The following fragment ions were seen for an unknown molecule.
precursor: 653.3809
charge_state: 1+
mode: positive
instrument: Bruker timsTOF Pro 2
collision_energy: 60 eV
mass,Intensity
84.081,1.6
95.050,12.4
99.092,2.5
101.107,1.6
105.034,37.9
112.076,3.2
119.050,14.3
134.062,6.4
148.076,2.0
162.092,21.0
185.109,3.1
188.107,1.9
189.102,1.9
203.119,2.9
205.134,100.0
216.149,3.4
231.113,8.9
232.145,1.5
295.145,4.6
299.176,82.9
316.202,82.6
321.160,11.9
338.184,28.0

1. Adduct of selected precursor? [2M+Na]+
2. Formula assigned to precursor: C36H50N6NaO4+
3. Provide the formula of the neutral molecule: C18H25N3O2
4. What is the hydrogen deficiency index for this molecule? 8
5. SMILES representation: NC1CC(CC(=O)N2CCCN(C(=O)c3ccccc3)CC2)C1
